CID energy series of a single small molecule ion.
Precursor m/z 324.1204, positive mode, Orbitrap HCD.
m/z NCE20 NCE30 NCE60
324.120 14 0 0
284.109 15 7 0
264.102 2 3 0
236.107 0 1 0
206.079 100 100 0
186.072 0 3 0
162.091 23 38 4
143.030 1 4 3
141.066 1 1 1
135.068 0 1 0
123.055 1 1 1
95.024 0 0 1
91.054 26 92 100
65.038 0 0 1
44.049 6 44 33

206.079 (C9H11F3NO+) is most intense at low collision energy but is overtaken by 91.054 (C7H7+) at high collision energy.
1. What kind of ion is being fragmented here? [M+H]+
2. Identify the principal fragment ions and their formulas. 284.109 C17H15FNO2+; 206.079 C9H11F3NO+; 162.091 C10H12NO+; 91.054 C7H7+; 44.049 C2H6N+
3. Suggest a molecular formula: C17H16F3NO2
4. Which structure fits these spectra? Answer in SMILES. FC(F)(F)c1cccc(OCCNC(=O)Cc2ccccc2)c1
